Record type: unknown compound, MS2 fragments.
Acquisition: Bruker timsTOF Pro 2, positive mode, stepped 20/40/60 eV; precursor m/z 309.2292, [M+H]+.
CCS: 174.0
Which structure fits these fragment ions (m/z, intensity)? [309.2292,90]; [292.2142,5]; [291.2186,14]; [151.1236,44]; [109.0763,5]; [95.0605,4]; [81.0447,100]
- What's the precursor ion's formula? C16H29N4O2+
- For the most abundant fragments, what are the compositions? 291.2186 C16H27N4O+; 151.1236 C9H15N2+; 109.0763 C6H9N2+; 95.0605 C5H7N2+; 81.0447 C4H5N2+
- Give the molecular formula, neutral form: C16H28N4O2
- Equivalents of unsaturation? 5
- Substructures: amide; alcohol; tertiary amine; piperidine; pyrazole
- Structure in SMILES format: CCC(CC)n1ccc(CN2CCCC(O)(CC(N)=O)C2)n1
